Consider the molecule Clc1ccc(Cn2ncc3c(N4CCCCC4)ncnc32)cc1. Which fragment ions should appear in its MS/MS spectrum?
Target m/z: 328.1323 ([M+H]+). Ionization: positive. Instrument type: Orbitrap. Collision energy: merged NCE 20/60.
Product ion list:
{125.0151, 81.8} <C7H6Cl+>|{272.0702, 4.8} <C13H11ClN5+>|{292.1563, 5.7} <C17H18N5+>|{326.1169, 2.0}|{328.1323, 100.0} <C17H19ClN5+>
